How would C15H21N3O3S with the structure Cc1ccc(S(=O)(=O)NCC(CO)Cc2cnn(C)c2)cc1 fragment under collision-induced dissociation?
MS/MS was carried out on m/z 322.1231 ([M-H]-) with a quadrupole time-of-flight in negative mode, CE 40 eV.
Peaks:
[170.028, 100%],
[155.017, 23%],
[106.067, 22%],
[137.072, 12%],
[91.056, 4%],
[322.123, 4%],
[81.046, 3%],
[79.981, 2%]
Collision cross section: 178.3
